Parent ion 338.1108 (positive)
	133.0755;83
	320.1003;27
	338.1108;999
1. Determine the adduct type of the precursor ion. [M+H]+
2. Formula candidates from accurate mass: C16H14F3N3O2 (-0.9 ppm), C10H22ClF2N3O3S (-1.0 ppm), C19H13F2N3O (+2.5 ppm); 38 CHNOPSFCl formulas within 5 ppm
3. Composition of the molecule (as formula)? C16H14F3N3O2
4. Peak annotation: 133.0755 C8H9N2+
5. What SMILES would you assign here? Cc1cc(C(=O)Nc2ccccc2OC(F)(F)F)nc(C2CC2)n1
6. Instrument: Orbitrap ID-X
7. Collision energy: NCE 20%
